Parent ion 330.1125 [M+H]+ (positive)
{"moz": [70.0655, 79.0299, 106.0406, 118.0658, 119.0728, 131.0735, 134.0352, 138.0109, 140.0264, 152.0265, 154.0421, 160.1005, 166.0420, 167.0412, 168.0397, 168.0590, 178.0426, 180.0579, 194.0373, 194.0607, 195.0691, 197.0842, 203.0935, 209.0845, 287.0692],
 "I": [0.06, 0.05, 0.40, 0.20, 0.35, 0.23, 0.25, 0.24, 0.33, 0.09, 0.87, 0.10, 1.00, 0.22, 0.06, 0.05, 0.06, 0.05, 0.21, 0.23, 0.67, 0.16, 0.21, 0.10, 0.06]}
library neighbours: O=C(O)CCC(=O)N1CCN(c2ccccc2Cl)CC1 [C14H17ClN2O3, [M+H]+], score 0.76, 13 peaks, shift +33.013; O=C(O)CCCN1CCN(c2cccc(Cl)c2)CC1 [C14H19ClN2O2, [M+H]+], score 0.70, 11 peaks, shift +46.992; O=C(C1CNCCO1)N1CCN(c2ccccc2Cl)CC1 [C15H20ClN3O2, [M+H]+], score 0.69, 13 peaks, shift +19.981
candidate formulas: C13H16F5NO3 (+0.6 ppm), C16H16ClN5O (+2.7 ppm), C13H16FN3O6 (+8.8 ppm); 62 CHNOPSFCl formulas within 10 ppm
formula: C16H16ClN5O
precursor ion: C16H17ClN5O+
fragments: 195.0691 C10H12ClN2+, 166.0420 C9H9ClN+, 154.0421 C8H9ClN+, 140.0264 C7H7ClN+, 138.0109 C7H5ClN+, 134.0352 C6H4N3O+, 119.0728 C8H9N+, 106.0406 C5H4N3+
smiles: N#Cc1nccn1CC(=O)N1CCN(c2cccc(Cl)c2)CC1
instrument: Bruker timsTOF Pro 2
collision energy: 40 eV
ccs: 174.7
